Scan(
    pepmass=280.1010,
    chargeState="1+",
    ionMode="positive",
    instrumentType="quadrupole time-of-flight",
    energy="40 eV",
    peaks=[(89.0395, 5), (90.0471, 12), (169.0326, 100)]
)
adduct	[M+H-H2O]+
formula	C14H19NO4S
name	2-cyclopropyl-2-hydroxy-N-[(3-methanesulfonylphenyl)methyl]propanamide
smiles	CC(O)(C(=O)NCc1cccc(S(C)(=O)=O)c1)C1CC1
